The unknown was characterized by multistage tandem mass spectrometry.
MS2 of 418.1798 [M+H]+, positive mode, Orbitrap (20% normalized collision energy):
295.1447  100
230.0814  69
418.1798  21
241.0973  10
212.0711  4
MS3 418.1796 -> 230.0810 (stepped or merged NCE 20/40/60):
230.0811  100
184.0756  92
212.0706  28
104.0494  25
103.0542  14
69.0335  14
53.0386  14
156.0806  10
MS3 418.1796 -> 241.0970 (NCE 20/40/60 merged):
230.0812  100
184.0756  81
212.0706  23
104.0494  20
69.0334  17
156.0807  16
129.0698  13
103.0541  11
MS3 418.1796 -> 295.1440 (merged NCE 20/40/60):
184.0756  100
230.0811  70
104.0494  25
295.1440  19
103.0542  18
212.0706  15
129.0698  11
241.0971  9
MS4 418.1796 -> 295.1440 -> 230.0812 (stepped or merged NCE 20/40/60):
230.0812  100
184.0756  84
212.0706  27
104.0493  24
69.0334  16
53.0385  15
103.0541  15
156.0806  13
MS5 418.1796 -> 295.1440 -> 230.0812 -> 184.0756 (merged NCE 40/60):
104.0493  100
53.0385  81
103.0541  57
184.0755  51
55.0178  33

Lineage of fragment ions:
C21H28N3O4S+ -(C7H15NO2S)-> C14H13N2O2+
C21H28N3O4S+ -(C3H9NO2S)-> C18H19N2O2+
Elemental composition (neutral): C21H27N3O4S. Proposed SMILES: CCS(=O)(=O)N(C)C1CCN(C(=O)c2nc(-c3ccccc3)oc2C2CC2)CC1.
